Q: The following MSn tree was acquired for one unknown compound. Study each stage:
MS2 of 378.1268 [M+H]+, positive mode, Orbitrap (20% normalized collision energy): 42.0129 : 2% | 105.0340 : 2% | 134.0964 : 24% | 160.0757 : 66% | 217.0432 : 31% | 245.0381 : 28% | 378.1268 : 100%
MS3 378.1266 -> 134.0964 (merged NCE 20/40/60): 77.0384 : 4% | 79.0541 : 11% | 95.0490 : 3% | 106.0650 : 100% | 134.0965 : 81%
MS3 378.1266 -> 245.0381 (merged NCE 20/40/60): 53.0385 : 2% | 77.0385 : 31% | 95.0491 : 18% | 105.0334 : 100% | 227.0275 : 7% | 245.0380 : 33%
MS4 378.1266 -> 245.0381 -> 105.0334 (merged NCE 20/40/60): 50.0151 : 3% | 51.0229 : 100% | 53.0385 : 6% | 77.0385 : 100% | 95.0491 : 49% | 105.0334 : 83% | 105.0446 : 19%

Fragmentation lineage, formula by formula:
C21H20N3O2S+ -(C12H8N2O2S)-> C9H12N+
C21H20N3O2S+ -(C9H11N)-> C12H9N2O2S+ -(C5H4N2OS)-> C7H5O+
Formula: C21H19N3O2S
Smiles: c1cccc2c1CCCN2C(=O)Cc1csc(NC(=O)c2ccccc2)n1
